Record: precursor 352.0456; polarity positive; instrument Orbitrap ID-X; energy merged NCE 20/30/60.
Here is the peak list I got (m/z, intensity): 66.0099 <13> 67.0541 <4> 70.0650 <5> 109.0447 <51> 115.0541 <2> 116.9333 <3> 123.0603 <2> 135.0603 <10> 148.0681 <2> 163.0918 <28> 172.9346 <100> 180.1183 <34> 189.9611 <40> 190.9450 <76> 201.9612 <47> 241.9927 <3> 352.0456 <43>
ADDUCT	[M+H]+
NEUTRAL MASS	351.0383
DIAGNOSTIC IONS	109.0447 = fluorobenzyl, 70.0650 = pyrrolinium (proline/pyrrolidine immonium)
FORMULA	C15H15BrFN3O
RDBE	9
GROUPS	amide; benzene ring; pyrrolidine; pyrazole; aryl fluoride; aryl bromide
SMILES	O=C(c1[nH]ncc1Br)N1CCCC1Cc1cccc(F)c1
